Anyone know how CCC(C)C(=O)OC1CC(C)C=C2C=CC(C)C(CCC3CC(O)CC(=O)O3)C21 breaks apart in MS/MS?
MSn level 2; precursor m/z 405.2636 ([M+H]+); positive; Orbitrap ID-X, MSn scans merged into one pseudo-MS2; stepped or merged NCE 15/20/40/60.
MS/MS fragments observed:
128.062 526
131.086 123
143.086 697
157.101 103
169.101 198
173.133 190
199.148 999
201.164 112
225.164 614
243.175 271
267.175 276
285.186 424
